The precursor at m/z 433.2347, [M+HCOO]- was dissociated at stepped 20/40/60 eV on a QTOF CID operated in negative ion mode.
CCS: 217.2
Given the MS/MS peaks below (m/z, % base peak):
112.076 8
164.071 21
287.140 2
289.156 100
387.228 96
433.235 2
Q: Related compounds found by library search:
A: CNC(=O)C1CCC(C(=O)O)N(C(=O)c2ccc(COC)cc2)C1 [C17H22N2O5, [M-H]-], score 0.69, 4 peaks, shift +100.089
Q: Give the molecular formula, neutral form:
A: C22H32N2O4
Q: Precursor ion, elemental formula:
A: C23H33N2O6-
Q: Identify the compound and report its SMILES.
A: CCOc1ccc(C(=O)N2CCC(NC(=O)CC3(O)CCCCC3)CC2)cc1
